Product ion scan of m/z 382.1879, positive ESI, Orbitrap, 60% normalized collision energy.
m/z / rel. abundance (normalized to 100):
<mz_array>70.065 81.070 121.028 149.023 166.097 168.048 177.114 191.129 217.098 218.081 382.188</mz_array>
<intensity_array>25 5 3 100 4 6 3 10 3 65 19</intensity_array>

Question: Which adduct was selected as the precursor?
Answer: [M+H]+
Question: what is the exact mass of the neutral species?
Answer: 381.1801
Question: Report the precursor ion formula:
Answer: C20H24N5O3+
Question: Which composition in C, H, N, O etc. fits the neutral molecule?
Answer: C20H23N5O3
Question: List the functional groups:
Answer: amide; benzene ring; piperazine
Question: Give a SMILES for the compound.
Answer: CCC1CN2C=NC(N3CCN(C(=O)c4ccc5c(c4)OCO5)CC3)=CC2=N1
